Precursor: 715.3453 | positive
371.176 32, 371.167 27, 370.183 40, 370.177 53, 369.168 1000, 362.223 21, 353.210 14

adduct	[2M+Na]+
formula	C21H22N4O
instrument	Bruker timsTOF Pro 2
collision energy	20 eV
